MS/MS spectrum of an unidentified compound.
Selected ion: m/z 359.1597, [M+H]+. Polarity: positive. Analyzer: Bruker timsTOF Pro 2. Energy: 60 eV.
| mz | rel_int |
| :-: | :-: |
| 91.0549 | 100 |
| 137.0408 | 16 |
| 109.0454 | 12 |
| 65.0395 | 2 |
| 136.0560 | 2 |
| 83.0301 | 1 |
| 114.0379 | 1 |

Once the [M+H]+ adduct is accounted for, M = 359.1597 - 1.0073 = 358.1524 Da.
Within 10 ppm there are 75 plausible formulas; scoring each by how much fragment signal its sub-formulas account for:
C20H23FN2OS +2.5 ppm, 100%
C12H19FN8O4 +3.1 ppm, 100%
C17H21F3N2O3 +5.6 ppm, 100%
Equally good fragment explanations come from C20H23FN2OS and C12H19FN8O4. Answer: C20H23FN2OS, with +2.5 ppm error and RDBE 10.
Going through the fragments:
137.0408 C8H6FO+, loss of C12H18N2S
109.0454 C7H6F+, loss of C13H18N2OS; fluorobenzyl
Explained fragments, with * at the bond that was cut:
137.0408 *C(=O)c1ccc(C)c(F)c1
109.0454 *c1ccc(C)c(F)c1
Final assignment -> N-[(4-benzylthiomorpholin-3-yl)methyl]-3-fluoro-4-methylbenzamide, C20H23FN2OS, Cc1ccc(C(=O)NCC2CSCCN2Cc2ccccc2)cc1F
Alternative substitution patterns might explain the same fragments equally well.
